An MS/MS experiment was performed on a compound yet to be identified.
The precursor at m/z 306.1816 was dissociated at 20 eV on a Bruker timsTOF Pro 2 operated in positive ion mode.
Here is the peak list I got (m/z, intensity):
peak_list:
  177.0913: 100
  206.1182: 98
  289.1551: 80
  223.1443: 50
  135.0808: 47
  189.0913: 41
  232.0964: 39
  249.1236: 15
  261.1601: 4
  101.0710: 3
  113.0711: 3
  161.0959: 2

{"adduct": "[M+H]+", "formula": "C16H23N3O3", "smiles": "CCOc1ccc(CC(CNC(=O)NC2CC2)C(N)=O)cc1", "name": "3-[(cyclopropylcarbamoyl)amino]-2-[(4-ethoxyphenyl)methyl]propanamide"}
